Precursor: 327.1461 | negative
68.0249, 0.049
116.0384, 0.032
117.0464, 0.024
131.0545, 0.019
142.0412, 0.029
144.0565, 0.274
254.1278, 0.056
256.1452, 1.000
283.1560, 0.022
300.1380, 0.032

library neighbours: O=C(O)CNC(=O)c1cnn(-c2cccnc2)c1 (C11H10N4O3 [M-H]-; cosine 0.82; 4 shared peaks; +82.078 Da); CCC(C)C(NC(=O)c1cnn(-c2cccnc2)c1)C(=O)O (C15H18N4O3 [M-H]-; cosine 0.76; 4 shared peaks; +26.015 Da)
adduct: [M-H]-
neutral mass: 328.1535
candidate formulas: C17H20N4O3 (-0.5 ppm), C13H24F3N2O2P (+1.9 ppm), C14H26F2O4S (+4.2 ppm), C13H28O7S (-6.7 ppm), C17H20F4N2 (-8.8 ppm); 43 CHNOPSFCl formulas within 10 ppm
formula: C17H20N4O3
precursor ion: C17H19N4O3-
name: 3-{1-[3-(1H-1,2,4-triazol-1-yl)benzoyl]piperidin-3-yl}propanoic acid
smiles: O=C(O)CCC1CCCN(C(=O)c2cccc(-n3cncn3)c2)C1
instrument: Bruker timsTOF Pro 2
collision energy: 40 eV
ccs: 186.0
